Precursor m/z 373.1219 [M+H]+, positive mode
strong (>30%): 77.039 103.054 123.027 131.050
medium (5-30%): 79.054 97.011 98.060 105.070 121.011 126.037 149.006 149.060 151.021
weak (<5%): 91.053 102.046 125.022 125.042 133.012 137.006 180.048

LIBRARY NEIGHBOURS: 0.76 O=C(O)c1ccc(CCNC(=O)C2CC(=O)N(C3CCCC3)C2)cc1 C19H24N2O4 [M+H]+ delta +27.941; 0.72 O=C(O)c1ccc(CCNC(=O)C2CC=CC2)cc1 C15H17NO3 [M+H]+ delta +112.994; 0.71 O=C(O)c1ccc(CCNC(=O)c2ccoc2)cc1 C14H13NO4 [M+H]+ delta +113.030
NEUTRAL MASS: 372.1144
FORMULA: C19H20N2O4S
SMILES: C1(c2cccs2)C(C(=O)NCCc2ccc(C(=O)O)cc2)CC(=O)N1C
INSTRUMENT: Bruker timsTOF Pro 2
COLLISION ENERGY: 60 eV
CCS: 179.4
